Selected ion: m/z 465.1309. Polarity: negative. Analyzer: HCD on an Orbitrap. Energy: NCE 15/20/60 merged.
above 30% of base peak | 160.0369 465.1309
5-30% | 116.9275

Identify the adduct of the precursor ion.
[M+Cl]-
exact_mass_neutral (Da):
430.1617
Anyone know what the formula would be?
C22H21F3N4O2
RDB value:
13
Structural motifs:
urea; benzene ring; trifluoromethyl
Canonical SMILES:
C(CCn1nc(-c2ccc(C)cc2)ccc1=O)NC(=O)Nc1cccc(C(F)(F)F)c1
